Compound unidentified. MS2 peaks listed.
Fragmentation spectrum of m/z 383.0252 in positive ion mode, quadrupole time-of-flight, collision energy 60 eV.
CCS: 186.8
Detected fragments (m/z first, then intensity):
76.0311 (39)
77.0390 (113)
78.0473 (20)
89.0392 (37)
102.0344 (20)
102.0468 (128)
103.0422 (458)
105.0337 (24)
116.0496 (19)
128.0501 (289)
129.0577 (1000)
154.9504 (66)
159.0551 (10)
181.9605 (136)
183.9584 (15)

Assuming [M+H]+, subtracting the adduct gives 383.0252 - 1.0073 = 382.0179 Da for the neutral.
Allowing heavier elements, C16H11BrN6O fits at +0.4 ppm (RDBE 14).
Product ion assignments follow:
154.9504 C6H4Br+, loss of C10H8N6O
77.0390 C6H5+, loss of C10H7BrN6O; phenyl
76.0311 C6H4+, loss of C10H8BrN6O
Cleaved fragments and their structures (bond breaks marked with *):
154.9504 *c1ccc(Br)cc1
77.0390 *c1ccccc1
76.0311 *c1ccccc1
Output: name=5-(4-bromophenyl)-2-[(5-phenyl-1,2,4-oxadiazol-3-yl)methyl]-2H-1,2,3,4-tetrazole; formula=C16H11BrN6O; smiles=Brc1ccc(-c2nnn(Cc3noc(-c4ccccc4)n3)n2)cc1
